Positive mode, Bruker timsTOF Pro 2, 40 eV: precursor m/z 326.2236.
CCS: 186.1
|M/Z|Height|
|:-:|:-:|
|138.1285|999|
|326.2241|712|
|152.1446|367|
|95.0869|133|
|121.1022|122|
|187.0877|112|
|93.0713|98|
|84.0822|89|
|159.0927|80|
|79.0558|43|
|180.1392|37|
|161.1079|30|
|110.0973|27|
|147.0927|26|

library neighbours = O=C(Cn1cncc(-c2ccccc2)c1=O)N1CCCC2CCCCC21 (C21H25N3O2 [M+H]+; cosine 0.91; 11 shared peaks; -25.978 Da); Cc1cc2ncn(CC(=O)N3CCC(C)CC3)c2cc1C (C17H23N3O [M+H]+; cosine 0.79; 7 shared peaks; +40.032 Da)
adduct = [M+H]+
candidate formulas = C20H27N3O (+2.8 ppm), C19H32ClNO (-2.8 ppm), C15H27F4N3 (+6.8 ppm); 15 CHNOPSFCl formulas within 10 ppm
formula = C20H27N3O
diagnostic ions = 84.0822 = tetrahydropyridinium (piperidine type)
smiles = Cc1cc2ncn(CC(=O)N3CCCC4CCCCC43)c2cc1C
